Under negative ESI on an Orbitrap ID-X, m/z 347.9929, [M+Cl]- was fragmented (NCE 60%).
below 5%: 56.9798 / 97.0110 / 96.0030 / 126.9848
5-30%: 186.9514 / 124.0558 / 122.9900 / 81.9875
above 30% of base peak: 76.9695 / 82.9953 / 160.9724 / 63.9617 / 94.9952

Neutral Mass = 313.0243
Precursor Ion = C13H12ClFNO3S2-
Formula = C13H12FNO3S2
Rdbe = 8
Groups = amide; sulfone; benzene ring; thiophene; aryl fluoride
Smiles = Cc1ccc(F)cc1NC(=O)CS(=O)(=O)c1cccs1
Name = N-(5-fluoro-2-methylphenyl)-2-(thiophen-2-ylsulfonyl)acetamide
